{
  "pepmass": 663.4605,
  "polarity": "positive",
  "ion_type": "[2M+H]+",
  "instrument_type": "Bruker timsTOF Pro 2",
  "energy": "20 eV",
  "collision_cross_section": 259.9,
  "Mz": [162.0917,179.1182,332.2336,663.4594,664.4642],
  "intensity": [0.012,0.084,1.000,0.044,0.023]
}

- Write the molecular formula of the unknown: C19H29N3O2
- Compound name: N-({3-[({[(4-methylcyclohexyl)methyl]carbamoyl}amino)methyl]phenyl}methyl)acetamide
- Identify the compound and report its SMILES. CC(=O)NCc1cccc(CNC(=O)NCC2CCC(C)CC2)c1
